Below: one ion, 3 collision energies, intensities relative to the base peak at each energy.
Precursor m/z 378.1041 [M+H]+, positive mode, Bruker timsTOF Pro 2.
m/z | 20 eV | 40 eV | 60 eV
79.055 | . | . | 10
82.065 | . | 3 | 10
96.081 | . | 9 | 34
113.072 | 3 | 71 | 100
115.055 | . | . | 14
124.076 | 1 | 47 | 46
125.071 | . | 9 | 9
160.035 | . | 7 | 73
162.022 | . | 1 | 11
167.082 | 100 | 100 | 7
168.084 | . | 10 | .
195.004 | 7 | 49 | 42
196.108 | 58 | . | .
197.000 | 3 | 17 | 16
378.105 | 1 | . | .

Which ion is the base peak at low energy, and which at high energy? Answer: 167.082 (C8H11N2O2+) and 113.072 (C5H9N2O+), respectively.
1. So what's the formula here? C18H20ClN3O2S
2. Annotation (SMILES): Cc1c(CNC(=O)N2CCC3(CNC(=O)C3)C2)sc2ccc(Cl)cc12
